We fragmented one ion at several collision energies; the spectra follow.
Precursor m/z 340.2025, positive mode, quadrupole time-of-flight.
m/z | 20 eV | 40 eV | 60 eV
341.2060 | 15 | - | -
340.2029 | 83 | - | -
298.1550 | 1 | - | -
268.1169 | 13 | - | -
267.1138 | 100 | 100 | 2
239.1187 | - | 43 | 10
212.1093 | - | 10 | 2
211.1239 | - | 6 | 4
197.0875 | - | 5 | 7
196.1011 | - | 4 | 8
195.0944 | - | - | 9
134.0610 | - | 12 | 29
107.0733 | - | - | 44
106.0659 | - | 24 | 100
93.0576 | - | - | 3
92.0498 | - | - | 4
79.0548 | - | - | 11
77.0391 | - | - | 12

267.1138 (C16H15N2O2+) is most intense at low collision energy but is overtaken by 106.0659 (C7H8N+) at high collision energy.
Adduct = [M+H]+
Formula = C20H25N3O2
Smiles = Cc1ccc(CC(=O)Nc2ccc(C)c(C(=O)N(C)C(C)C)c2)cn1
Name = N,2-dimethyl-5-[2-(6-methylpyridin-3-yl)acetamido]-N-(propan-2-yl)benzamide
